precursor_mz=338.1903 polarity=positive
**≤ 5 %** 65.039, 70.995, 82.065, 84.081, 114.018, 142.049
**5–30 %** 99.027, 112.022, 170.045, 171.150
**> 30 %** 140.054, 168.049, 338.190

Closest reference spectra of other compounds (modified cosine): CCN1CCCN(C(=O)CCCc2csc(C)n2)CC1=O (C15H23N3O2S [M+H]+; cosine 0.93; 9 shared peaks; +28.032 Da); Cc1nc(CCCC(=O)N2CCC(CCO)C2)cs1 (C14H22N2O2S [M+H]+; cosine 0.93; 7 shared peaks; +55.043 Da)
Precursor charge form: [M+H]+
Formulas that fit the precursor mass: C17H27N3O2S (+1.9 ppm), C15H32NO3PS (-3.0 ppm), C17H24FN3O3 (+8.5 ppm); 29 CHNOPSFCl formulas within 10 ppm
Proposed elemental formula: C17H27N3O2S
Can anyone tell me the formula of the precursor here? C17H28N3O2S+
Fragment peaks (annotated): 168.049 C8H10NOS+, 140.054 C7H10NS+, 112.022 C5H6NS+
Characteristic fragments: 84.081 = tetrahydropyridinium (piperidine type)
rdbe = 6
Compound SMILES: Cc1nc(CCCC(=O)N2CCC(NC(=O)C(C)C)CC2)cs1
MS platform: Bruker timsTOF Pro 2
Collision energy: stepped 20/40/60 eV
CCS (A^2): 182.9
